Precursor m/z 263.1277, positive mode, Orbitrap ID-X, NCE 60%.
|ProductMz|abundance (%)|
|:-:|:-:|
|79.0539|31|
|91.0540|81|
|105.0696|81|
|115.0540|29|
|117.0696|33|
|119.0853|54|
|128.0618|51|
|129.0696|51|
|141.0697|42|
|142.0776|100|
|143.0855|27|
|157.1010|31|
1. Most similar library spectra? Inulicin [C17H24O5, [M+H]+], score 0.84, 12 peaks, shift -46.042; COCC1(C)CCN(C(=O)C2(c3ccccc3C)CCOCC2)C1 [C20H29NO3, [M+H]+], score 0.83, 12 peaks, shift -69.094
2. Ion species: [M+H]+
3. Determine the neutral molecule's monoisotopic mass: 262.1205
4. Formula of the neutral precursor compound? C15H18O4
5. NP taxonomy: Terpenoids / Sesquiterpenoids
6. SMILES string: C=C1C(=O)OC2C1CCC(C)=C1CCC(=O)OC12C
7. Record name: Psilostachyin B
